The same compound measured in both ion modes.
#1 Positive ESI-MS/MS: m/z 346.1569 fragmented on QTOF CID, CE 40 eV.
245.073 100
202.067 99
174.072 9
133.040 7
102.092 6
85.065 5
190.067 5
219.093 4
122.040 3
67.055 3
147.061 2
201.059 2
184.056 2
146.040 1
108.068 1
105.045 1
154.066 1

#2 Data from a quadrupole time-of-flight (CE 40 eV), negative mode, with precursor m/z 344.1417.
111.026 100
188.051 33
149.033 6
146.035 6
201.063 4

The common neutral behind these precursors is 345.1496 from 346.1569 as [M+H]+, 345.1490 from 344.1417 as [M-H]-.
Q: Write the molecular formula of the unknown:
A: C18H20FN3O3
Q: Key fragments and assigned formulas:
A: from the [M+H]+ precursor, 245.073 C13H10FN2O2+, 202.067 C12H9FNO+, 174.072 C11H9FN+, 102.092 C5H12NO+, 85.065 C5H9O+
Q: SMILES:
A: O=C(NCc1ccc(Oc2ccc(F)cc2)nc1)NCC1CCOC1
